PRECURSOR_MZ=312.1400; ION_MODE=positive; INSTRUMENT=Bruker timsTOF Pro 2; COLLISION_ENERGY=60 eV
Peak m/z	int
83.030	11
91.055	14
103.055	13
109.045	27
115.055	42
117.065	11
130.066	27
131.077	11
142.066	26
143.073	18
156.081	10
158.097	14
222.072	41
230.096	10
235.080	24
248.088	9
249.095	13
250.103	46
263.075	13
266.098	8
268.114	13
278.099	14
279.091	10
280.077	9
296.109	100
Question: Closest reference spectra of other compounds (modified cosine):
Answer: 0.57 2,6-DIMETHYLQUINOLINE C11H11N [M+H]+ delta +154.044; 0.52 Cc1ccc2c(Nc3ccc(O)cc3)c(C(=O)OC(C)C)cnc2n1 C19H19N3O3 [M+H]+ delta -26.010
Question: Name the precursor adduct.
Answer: [M+H-H2O]+
Question: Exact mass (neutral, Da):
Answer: 329.1427
Question: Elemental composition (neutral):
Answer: C19H20FNO3
Question: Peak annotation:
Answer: 296.109 C18H15FNO2+, 278.099 C18H13FNO+, 250.103 C17H13FN+, 235.080 C16H10FN+, 158.097 C11H12N+, 143.073 C10H9N+, 115.055 C9H7+, 109.045 C7H6F+
Question: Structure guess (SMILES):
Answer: CC(C)(C#N)c1ccccc1COc1c(CO)cc(F)cc1CO
Question: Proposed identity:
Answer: 2-(2-{[4-fluoro-2,6-bis(hydroxymethyl)phenoxy]methyl}phenyl)-2-methylpropanenitrile
